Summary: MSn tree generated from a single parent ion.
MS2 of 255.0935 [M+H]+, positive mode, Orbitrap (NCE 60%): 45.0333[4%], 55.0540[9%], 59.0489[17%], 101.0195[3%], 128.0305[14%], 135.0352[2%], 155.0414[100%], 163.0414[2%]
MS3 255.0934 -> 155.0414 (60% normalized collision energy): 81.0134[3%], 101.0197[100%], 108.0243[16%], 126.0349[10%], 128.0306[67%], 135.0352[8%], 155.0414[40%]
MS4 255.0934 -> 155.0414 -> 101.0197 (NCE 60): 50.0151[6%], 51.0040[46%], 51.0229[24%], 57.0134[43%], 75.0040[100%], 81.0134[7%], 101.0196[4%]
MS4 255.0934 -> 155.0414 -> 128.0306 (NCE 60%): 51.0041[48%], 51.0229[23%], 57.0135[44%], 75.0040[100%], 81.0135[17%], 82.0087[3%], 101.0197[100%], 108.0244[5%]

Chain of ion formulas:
C12H13F2N2O2+ -(C5H8O2)-> C7H5F2N2+ -(C2H2N2)-> C5H3F2+
C12H13F2N2O2+ -(C5H8O2)-> C7H5F2N2+ -(CHN)-> C6H4F2N+
{"formula": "C12H12F2N2O2", "smiles": "CC(C)C(C(=O)O)n1cnc2cc(F)c(F)cc21", "name": "2-(5,6-difluoro-1H-1,3-benzodiazol-1-yl)-3-methylbutanoic acid"}
